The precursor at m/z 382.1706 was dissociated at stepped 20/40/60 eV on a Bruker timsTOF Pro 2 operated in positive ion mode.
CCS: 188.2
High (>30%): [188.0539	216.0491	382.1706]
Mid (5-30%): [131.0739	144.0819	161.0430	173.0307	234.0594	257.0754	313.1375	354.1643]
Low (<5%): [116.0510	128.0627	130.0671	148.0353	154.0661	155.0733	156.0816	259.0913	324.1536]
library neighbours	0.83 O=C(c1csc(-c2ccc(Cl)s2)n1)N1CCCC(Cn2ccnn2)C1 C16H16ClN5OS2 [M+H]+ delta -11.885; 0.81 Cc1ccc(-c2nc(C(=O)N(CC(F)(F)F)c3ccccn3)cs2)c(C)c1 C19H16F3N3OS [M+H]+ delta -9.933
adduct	[M+H]+
neutral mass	381.1623
formula	C20H23N5OS
fragments	313.1375 C18H21N2OS+; 216.0491 C12H10NOS+; 188.0539 C11H10NS+
smiles	C1CC(Cn2ccnn2)CN(C(=O)c2csc(-c3ccc(C)cc3C)n2)C1
